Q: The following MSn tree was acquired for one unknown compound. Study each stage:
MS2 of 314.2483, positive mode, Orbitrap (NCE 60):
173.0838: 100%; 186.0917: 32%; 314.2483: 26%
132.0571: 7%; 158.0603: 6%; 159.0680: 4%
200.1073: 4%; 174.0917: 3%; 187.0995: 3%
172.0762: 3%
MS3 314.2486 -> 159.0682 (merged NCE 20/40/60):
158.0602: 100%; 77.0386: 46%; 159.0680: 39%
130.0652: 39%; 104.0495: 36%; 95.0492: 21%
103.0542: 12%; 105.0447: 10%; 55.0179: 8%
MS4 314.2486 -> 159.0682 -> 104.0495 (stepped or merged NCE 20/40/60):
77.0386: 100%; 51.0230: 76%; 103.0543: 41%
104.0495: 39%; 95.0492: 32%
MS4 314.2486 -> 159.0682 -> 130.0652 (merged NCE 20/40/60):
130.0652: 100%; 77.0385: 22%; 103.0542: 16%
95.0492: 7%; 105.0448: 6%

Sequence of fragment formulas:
C21H32NO+ -(C11H23)-> C10H9NO+ -(CHO)-> C9H8N+
Question: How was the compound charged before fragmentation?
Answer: [M+H]+
Question: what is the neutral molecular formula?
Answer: C21H31NO
Question: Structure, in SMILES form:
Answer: CCCCCCCCCCCc1cc(=O)c2ccccc2n1C
Question: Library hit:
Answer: 1-Methyl-2-undecylquinolin-4(1H)-one
